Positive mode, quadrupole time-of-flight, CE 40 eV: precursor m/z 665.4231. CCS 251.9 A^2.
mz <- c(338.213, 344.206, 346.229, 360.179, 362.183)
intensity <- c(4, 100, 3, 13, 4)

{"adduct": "[2M+Na]+", "neutral_mass": "321.2165", "formula": "C16H27N5O2"}
